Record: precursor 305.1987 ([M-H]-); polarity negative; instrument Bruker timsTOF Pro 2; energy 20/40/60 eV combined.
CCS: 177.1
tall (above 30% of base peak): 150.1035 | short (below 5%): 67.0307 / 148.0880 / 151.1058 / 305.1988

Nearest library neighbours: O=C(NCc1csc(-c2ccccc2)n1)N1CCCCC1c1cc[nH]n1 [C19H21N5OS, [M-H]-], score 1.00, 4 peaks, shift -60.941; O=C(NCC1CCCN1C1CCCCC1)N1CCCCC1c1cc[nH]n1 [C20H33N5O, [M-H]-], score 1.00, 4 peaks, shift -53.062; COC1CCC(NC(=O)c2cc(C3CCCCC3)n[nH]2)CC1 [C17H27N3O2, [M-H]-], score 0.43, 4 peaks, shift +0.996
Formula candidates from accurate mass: C16H26N4O2 (+1.3 ppm), C11H27ClN8 (+4.1 ppm), C9H23FN10O (+6.3 ppm); 11 CHNOPSFCl formulas within 10 ppm
Deduce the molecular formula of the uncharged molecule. C16H26N4O2
Structure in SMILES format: COC1CCC(NC(=O)N2CCCCC2c2cc[nH]n2)CC1
